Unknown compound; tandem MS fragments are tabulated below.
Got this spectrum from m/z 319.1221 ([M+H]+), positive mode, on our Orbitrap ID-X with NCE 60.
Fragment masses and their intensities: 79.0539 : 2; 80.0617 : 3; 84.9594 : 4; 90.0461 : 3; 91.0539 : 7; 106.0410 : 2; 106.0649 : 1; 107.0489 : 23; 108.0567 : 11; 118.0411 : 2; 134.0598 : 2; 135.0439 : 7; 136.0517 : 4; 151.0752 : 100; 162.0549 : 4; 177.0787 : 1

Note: [M+H]+ assumed; M = 319.1221 - 1.0073 = 318.1148 Da.
Mass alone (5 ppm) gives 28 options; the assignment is C15H18N4O2S, error -0.7 ppm, RDBE 9.
Top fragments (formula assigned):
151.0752 C9H11O2+, loss of C6H8N4S
136.0517 C8H8O2+, loss of C7H11N4S
135.0439 C8H7O2+, loss of C7H12N4S
107.0489 C7H7O+, loss of C8H12N4OS; hydroxybenzyl
91.0539 C7H7+, loss of C8H12N4O2S; benzyl/tropylium
Fragmentation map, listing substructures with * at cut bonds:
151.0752 *Cc1ccc(OC)c(OC)c1
136.0517 *c1ccc(OC)c(OC)c1
135.0439 *c1ccc(OC)c(OC)c1
Note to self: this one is COc1ccc(Cc2nn3c(C(C)C)nnc3s2)cc1OC, C15H18N4O2S.
